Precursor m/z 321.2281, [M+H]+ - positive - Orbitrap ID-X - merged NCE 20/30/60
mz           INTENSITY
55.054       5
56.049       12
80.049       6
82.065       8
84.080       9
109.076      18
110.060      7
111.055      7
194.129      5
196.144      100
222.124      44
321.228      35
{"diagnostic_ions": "84.080 = tetrahydropyridinium (piperidine type)", "formula": "C17H28N4O2", "groups": "urea, piperidine", "smiles": "CC(C)c1nnc(C2CCN(C(=O)NC3CCCCC3)CC2)o1"}
